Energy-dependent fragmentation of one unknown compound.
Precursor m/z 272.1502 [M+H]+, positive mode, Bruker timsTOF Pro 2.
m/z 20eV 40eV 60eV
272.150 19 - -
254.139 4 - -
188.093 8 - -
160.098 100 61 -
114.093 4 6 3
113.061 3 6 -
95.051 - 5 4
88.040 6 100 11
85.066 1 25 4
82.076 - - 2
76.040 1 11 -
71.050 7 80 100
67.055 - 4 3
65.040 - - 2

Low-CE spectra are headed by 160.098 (C7H14NO3+); high-CE spectra are headed by 71.050 (C4H7O+).
Formula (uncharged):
C13H21NO5
Enter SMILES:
O=C(O)CN(C(=O)CC1CCCO1)C1CCOCC1
